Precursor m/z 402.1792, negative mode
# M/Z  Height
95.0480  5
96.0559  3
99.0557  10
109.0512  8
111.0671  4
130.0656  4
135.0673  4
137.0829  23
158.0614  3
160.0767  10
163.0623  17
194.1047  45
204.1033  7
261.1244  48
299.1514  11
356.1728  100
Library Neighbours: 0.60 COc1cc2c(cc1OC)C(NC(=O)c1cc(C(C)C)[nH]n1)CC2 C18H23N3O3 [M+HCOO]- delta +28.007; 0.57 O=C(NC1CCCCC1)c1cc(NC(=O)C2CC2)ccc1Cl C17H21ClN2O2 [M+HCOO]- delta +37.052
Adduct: [M+HCOO]-
Formula: C18H23N5O3
Fragments: 356.1728 C18H22N5O3-; 261.1244 C14H17N2O3-; 194.1047 C8H12N5O-; 163.0623 C7H7N4O-; 137.0829 C6H9N4-
Neutral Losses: CH2O2 (formic acid from the adduct) to 356.1728
Smiles: CNC(=O)C1Cn2c(C)nnc2CN1C(=O)CCc1ccccc1OC
Instrument: Bruker timsTOF Pro 2
Collision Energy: stepped 20/40/60 eV
Ccs: 190.3
